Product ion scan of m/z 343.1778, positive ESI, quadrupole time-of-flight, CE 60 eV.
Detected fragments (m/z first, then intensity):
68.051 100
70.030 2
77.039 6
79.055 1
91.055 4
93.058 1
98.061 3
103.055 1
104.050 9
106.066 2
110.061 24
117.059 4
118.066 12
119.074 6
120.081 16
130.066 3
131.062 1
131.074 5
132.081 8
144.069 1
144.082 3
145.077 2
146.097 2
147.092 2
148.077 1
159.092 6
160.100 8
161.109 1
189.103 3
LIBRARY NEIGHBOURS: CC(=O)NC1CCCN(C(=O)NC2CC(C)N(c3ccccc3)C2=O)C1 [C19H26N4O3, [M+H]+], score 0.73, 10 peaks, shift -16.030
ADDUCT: [M+H]+
FORMULA: C18H22N4O3
FRAGMENTS: 160.100 C10H12N2+, 132.081 C9H10N+, 120.081 C8H10N+, 119.074 C8H9N+, 118.066 C8H8N+, 110.061 C6H8NO+, 104.050 C7H6N+, 68.051 C4H6N+
DIAGNOSTIC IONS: 77.039 = phenyl
NAME: N-[(3,5-dimethyl-1,2-oxazol-4-yl)methyl]-2-oxo-2-(4-phenylpiperazin-1-yl)acetamide
SMILES: c1(CNC(=O)C(=O)N2CCN(c3ccccc3)CC2)c(C)noc1C
